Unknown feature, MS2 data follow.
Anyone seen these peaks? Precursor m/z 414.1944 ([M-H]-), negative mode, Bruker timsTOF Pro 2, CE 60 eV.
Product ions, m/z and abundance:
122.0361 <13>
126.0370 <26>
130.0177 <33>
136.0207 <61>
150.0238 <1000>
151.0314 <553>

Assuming [M-H]-, what neutral mass results? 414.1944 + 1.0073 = 415.2017 Da.
10 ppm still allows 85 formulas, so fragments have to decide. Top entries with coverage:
C21H26FN5O3 -0.7 ppm, 100%
C22H30N3O3P -1.9 ppm, 100%
C18H27F2N5O4 -3.5 ppm, 100%
Product-ion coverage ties C21H26FN5O3 with C22H30N3O3P; formula assigned as C21H26FN5O3 (-0.7 ppm, RDBE 11).
MS2 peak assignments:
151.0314 C7H4FN2O-, loss of C14H21N3O2
136.0207 C7H3FNO-, loss of C14H22N4O2
Annotated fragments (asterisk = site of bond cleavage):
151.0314 *Nc1nc2cc(F)ccc2o1
136.0207 *c1nc2cc(F)ccc2o1
We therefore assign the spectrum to COCCN1C(=O)CC(CNc2nc3cc(F)ccc3o2)C1c1cnn(C(C)C)c1, a compound of formula C21H26FN5O3.
